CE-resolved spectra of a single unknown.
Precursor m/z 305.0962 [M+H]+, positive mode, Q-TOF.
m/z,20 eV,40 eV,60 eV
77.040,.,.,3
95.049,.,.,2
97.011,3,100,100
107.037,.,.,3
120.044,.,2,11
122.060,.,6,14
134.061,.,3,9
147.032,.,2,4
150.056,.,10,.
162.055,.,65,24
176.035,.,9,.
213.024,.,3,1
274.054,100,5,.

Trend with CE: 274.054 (C14H12NO3S+) dominant early, 97.011 (C5H5S+) dominant late.
FORMULA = C15H16N2O3S
SMILES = CNC(=O)c1cc(OC)ccc1NC(=O)Cc1cccs1
